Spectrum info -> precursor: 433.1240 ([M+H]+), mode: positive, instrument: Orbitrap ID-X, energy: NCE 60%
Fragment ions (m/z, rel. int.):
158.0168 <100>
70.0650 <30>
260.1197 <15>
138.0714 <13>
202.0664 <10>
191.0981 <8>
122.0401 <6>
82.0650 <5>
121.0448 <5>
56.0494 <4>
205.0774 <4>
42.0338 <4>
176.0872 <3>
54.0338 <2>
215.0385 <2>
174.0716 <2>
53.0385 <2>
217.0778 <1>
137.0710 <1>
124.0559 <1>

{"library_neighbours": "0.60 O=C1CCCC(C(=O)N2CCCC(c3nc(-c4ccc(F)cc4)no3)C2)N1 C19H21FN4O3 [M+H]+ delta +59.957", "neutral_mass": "432.1165", "candidate_formulas": "C21H19ClF2N4O2 (+0.6 ppm), C16H31Cl2N2O3PS (-0.7 ppm), C11H20ClF3N10OS (-3.6 ppm); 139 CHNOPSFCl formulas within 5 ppm", "formula": "C21H19ClF2N4O2", "fragments": "205.0774 C11H10FN2O+; 202.0664 C12H9FNO+; 191.0981 C11H12FN2+; 158.0168 C7H6ClFN+; 122.0401 C7H5FN+; 82.0650 C5H8N+; 70.0650 C4H8N+; 56.0494 C3H6N+", "rdbe": "13", "groups": "amide, lactam, tertiary amine, benzene ring, piperidine, aryl fluoride, aryl chloride", "smiles": "O=C(CN1CCC2(CC1)N=C(c1cccc(F)c1)C(=O)N2)Nc1ccc(F)c(Cl)c1"}
